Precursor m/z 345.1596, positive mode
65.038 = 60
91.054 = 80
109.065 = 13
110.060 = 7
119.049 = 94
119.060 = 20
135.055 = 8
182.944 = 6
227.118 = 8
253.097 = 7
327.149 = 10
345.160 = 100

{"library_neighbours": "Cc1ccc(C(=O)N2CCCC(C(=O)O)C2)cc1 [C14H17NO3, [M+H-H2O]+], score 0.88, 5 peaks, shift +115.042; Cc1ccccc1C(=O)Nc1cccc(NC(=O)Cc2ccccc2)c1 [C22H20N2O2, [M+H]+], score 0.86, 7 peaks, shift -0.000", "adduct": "[M+H]+", "neutral_mass": "344.1525", "candidate_formulas": "C22H20N2O2 (-0.4 ppm), C19H24ClF3 (+1.3 ppm), C15H25F4O2P (-1.5 ppm), C10H23F2N6O3P (-4.1 ppm); 31 CHNOPSFCl formulas within 5 ppm", "formula": "C22H20N2O2", "precursor_ion": "C22H21N2O2+", "fragments": "327.149 C22H19N2O+; 227.118 C14H15N2O+; 119.060 C7H7N2+; 119.049 C8H7O+; 91.054 C7H7+", "smiles": "Cc1ccc(NC(=O)c2cccc(NC(=O)Cc3ccccc3)c2)cc1", "instrument": "Orbitrap ID-X, MSn scans merged into one pseudo-MS2", "collision_energy": "stepped or merged NCE 20/40/45/60"}
